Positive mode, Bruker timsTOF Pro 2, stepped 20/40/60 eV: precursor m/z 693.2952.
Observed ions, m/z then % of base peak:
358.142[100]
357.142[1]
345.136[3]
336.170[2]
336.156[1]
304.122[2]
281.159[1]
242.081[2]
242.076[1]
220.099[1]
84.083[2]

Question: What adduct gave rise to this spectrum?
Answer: [2M+Na]+
Question: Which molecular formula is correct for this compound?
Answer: C21H21NO3
Question: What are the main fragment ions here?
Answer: 358.142 C21H21NNaO3+
Question: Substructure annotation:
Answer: carboxylic acid; amide; benzene ring
Question: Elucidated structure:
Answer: O=C(O)Cc1cccc(C(=O)N(C2CC2)C2CCc3ccccc32)c1
